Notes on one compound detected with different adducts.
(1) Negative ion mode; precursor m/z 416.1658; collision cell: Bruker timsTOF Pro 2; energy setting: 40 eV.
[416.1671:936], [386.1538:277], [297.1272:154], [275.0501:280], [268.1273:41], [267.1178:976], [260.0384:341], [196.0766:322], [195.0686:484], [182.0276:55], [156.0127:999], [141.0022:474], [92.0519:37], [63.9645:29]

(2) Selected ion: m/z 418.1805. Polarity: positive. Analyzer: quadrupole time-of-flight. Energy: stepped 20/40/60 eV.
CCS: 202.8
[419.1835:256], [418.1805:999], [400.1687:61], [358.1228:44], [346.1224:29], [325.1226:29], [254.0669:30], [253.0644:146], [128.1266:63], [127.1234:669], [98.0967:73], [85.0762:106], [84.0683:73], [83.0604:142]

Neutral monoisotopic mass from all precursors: 417.1731 from 416.1658 as [M-H]-, 417.1732 from 418.1805 as [M+H]+.
{"formula": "C21H27N3O4S", "fragments": "from the [M+H]+ precursor, 253.0644 C11H13N2O3S+; 127.1234 C7H15N2+; 85.0762 C4H9N2+; 84.0683 C4H8N2+; 83.0604 C4H7N2+", "smiles": "CCC(CO)N1CCN(S(=O)(=O)c2cccc(C(=O)Nc3ccccc3)c2)CC1"}
